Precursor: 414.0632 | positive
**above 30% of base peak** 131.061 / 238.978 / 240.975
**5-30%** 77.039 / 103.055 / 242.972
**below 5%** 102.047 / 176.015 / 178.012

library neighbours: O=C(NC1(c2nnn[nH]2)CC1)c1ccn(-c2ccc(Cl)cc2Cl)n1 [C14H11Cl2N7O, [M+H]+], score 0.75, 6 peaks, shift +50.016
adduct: [M+H]+
candidate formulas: C18H13Cl2N7O (+0.1 ppm), C11H17FN5O7PS (-2.7 ppm), C20H11F3N3O2P (+4.4 ppm), C14H13FN5O7P (+5.5 ppm), C23H12ClF4N (-8.5 ppm); 234 CHNOPSFCl formulas within 10 ppm
formula: C18H13Cl2N7O
smiles: O=C(NC(c1ccccc1)c1nn[nH]n1)c1ccn(-c2ccc(Cl)cc2Cl)n1
instrument: Bruker timsTOF Pro 2
collision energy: 40 eV
ccs: 198.4
